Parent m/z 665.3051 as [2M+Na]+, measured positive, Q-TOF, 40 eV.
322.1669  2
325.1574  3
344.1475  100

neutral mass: 321.1576
formula: C17H23NO5
fragments: 344.1475 C17H23NNaO5+
